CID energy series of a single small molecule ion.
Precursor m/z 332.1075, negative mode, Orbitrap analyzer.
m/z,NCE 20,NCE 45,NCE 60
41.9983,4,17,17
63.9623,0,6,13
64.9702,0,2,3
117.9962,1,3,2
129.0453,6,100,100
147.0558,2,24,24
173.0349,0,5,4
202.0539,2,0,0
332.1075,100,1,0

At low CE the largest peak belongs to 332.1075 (C16H18N3O3S-); by high CE, 129.0453 (C8H5N2-) is largest.
{"adduct": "[M-H]-", "fragments": "129.0453 C8H5N2-; 63.9623 O2S-; 41.9983 CNO-", "formula": "C16H19N3O3S", "smiles": "C1CC(NC(=O)c2ccnc3ccncc23)CC(C)(C)S1(=O)=O"}
